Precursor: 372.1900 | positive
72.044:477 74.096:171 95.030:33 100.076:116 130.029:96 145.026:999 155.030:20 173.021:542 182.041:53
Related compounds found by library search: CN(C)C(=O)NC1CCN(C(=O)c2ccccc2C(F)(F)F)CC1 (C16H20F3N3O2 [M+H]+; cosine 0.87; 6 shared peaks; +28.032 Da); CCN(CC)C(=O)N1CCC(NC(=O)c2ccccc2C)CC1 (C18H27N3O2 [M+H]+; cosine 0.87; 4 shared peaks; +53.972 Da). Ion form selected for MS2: [M+H]+. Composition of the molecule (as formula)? C18H24F3N3O2. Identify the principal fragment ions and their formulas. 173.021 C8H4F3O+, 145.026 C7H4F3+, 72.044 C3H6NO+. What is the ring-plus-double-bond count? 7. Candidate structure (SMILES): CCN(CC)C(=O)NC1CCN(C(=O)c2ccccc2C(F)(F)F)CC1. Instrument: Bruker timsTOF Pro 2. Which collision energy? 60 eV. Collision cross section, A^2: 177.7.
